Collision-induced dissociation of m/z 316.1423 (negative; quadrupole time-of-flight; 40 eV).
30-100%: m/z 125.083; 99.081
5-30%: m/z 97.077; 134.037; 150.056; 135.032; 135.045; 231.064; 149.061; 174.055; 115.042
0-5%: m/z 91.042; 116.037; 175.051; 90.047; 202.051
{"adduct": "[M-H]-", "neutral_mass": "317.1488", "formula": "C15H19N5O3", "precursor_ion": "C15H18N5O3-", "fragments": "174.055 C10H8NO2-, 150.056 C8H8NO2-, 135.045 C8H7O2-, 134.037 C6H4N3O-, 125.083 C5H9N4-", "groups": "ester, amide, methoxy, benzene ring", "smiles": "COC(=O)c1ccc(NC(=O)Cn2nnnc2C(C)(C)C)cc1"}
